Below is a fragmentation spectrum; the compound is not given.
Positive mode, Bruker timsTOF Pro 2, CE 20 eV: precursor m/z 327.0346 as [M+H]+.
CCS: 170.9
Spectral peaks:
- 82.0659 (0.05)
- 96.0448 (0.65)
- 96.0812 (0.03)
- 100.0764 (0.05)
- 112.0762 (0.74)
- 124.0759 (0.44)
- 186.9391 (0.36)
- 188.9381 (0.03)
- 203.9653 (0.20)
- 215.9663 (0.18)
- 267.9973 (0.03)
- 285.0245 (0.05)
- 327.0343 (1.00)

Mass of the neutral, [M+H]+ basis: 327.0346 - 1.0073 = 326.0273 Da
Allowing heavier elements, C13H15BrN2O3 fits at +2.2 ppm (RDBE 7).
Main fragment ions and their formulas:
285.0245 C11H14BrN2O2+, loss of C2H2O
215.9663 C7H7BrNO2+, loss of C6H9NO
203.9653 C6H7BrNO2+, loss of C7H9NO
186.9391 C6H4BrO2+, loss of C7H12N2O
124.0759 C7H10NO+, loss of C6H6BrNO2
112.0762 C6H10NO+, loss of C7H6BrNO2
96.0448 C5H6NO+, loss of C8H10BrNO2
Q: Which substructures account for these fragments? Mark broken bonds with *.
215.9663 *CNC(=O)c1cc(C)c(Br)o1
203.9653 *NC(=O)c1cc(C)c(Br)o1
186.9391 *C(=O)c1cc(C)c(Br)o1
124.0759 *Cc1c(CC)noc1C
Solution: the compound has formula C13H15BrN2O3 and SMILES CCc1noc(C)c1CNC(=O)c1cc(C)c(Br)o1.
